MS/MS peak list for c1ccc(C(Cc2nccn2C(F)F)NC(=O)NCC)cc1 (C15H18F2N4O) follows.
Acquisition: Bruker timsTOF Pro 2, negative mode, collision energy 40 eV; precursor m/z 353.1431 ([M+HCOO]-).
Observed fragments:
large (>30%) | 169.077, 87.055
medium (5-30%) | 186.104, 81.045
